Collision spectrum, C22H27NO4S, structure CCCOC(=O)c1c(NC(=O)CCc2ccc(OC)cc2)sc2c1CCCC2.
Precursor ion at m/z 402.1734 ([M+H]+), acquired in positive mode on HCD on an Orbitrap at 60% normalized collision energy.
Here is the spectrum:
M/Z & rel_int [%] & assignment \\
121.064 & 100 & C8H9O+ \\
154.068 & 4 & C8H12NS+ \\
180.048 & 29 & C9H10NOS+ \\
198.058 & 6 & C9H12NO2S+ \\
